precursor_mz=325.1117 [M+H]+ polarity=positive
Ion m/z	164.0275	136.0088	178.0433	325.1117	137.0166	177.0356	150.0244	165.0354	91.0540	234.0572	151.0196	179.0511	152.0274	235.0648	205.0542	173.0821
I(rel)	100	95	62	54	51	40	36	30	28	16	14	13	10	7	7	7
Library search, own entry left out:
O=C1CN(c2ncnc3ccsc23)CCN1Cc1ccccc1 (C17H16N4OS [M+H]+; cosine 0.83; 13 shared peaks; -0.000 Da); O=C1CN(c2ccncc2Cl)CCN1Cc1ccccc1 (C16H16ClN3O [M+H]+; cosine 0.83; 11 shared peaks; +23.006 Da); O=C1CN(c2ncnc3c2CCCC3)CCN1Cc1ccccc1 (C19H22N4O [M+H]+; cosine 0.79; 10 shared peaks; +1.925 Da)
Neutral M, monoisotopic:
324.1045
Possible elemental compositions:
C17H16N4OS (-0.2 ppm), C7H20ClF2N6O2P (+0.7 ppm), C10H19F3O8 (+3.8 ppm), C19H17ClN2O (+4.6 ppm); 30 CHNOPSFCl formulas within 5 ppm
Molecular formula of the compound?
C17H16N4OS
What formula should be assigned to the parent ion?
C17H17N4OS+
What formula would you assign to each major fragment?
178.0433 C8H8N3S+, 177.0356 C8H7N3S+, 164.0275 C7H6N3S+, 137.0166 C6H5N2S+, 136.0088 C6H4N2S+
Structural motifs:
lactam; benzene ring; pyridine; piperazine; thiazole
SMILES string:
O=C1CN(c2nc3cnccc3s2)CCN1Cc1ccccc1
MS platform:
Orbitrap ID-X
Collision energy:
NCE 60%
